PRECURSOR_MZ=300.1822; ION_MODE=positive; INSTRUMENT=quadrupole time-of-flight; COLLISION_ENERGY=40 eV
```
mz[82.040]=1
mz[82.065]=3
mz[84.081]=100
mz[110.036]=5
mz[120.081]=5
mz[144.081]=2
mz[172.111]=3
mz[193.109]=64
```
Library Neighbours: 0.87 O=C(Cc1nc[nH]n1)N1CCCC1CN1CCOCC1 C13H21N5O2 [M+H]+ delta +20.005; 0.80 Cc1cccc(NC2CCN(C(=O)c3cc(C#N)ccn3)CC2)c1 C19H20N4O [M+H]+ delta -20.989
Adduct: [M+H]+
Formula: C16H21N5O
Groups: aniline nitrogen; urea; benzene ring; pyrrolidine; pyrazole
Smiles: CN(CC1CCCN1C(=O)Nc1cn[nH]c1)c1ccccc1
